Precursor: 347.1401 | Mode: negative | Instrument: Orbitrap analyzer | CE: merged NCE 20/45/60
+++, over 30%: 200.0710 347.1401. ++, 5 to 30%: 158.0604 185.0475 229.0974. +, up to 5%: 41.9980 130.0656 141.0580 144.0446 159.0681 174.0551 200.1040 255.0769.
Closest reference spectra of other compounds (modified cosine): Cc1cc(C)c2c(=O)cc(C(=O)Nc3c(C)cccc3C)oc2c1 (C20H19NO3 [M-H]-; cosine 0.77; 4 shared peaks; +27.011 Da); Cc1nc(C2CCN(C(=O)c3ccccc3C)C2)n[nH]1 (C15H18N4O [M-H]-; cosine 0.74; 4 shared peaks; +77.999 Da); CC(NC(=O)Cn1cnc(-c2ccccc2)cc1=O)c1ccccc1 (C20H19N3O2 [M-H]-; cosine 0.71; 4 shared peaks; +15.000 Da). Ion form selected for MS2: [M-H]-. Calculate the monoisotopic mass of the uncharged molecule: 348.1474. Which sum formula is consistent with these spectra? C21H20N2O3. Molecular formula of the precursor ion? C21H19N2O3-. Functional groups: ester; amide; methoxy; benzene ring; indole. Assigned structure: COC(=O)c1ccc2[nH]c3c(c2c1)CCN(C(=O)Cc1ccccc1)C3.
